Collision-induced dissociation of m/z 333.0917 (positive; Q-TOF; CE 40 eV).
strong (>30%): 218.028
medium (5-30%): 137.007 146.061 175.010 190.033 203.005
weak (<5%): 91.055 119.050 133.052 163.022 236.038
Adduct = [M+H]+
Precursor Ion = C16H17N2O4S+
Fragments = 218.028 C11H8NO2S+, 190.033 C10H8NOS+, 175.010 C9H5NOS+
Formula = C16H16N2O4S
Name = 1-[2-(2-methoxyphenyl)-1,3-thiazole-4-carbonyl]pyrrolidine-3-carboxylic acid
Smiles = COc1ccccc1-c1nc(C(=O)N2CCC(C(=O)O)C2)cs1
